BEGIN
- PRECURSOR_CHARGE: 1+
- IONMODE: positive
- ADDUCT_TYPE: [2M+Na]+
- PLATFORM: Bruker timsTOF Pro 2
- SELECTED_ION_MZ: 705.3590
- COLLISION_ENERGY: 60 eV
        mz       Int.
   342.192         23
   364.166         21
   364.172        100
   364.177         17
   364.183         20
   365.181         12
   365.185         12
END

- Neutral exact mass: 341.1852
- What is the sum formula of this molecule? C18H23N5O2
